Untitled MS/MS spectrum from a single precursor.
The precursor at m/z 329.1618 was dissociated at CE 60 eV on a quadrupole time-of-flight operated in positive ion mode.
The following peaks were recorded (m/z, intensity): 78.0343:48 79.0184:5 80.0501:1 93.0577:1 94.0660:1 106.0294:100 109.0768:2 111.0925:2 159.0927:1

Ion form [M+H]+; neutral M computed as 329.1618 - 1.0073 = 328.1545.
Mass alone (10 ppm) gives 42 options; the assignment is C17H20N4O3, error +3.0 ppm, RDBE 10.
What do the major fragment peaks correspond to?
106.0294 C6H4NO+, loss of C11H17N3O2
79.0184 C5H3O+, loss of C12H18N4O2
78.0343 C5H4N+, loss of C12H17N3O3
Possible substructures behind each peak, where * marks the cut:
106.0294 *Cc1ccc(C#N)o1
79.0184 *Cc1ccc(*)o1
In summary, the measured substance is N#Cc1ccc(CN2CCCC(O)(Cc3nc(C4CC4)no3)C2)o1, of composition C17H20N4O3.
